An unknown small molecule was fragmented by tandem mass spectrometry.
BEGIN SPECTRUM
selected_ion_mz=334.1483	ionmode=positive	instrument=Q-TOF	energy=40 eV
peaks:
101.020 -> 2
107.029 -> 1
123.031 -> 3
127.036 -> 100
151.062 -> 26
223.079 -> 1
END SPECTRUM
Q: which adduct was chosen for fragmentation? [M+H]+
State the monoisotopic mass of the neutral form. 333.1401
Proposed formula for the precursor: C16H18F2N5O+
Give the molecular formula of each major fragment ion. 151.062 C6H7N4O+; 127.036 C7H5F2+; 123.031 C4H3N4O+
Give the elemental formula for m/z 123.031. C4H3N4O+
Determine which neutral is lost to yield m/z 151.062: C10H11F2N
State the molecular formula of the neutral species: C16H17F2N5O
What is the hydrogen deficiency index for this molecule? 10
Functional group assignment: amide; benzene ring; aryl fluoride
Compound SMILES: O=C(c1nc2n(n1)CCCN2)N(Cc1ccc(F)cc1F)C1CC1
